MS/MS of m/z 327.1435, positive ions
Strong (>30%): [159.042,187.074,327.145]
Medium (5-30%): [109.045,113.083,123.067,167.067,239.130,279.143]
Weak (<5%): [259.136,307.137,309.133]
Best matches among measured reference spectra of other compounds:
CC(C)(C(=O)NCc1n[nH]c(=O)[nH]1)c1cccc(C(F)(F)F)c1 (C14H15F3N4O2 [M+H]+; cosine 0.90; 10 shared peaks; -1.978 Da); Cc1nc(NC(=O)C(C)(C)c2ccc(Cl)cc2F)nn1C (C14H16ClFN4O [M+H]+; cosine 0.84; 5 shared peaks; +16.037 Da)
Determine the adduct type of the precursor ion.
[M+H]+
Uncharged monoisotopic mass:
326.1354
Top-ranked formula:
C15H17F3N4O
Which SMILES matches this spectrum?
Cc1nc(NC(=O)C(C)(C)c2cccc(C(F)(F)F)c2)nn1C
Instrument:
Bruker timsTOF Pro 2
CE:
stepped 20/40/60 eV
Collision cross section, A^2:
178.7
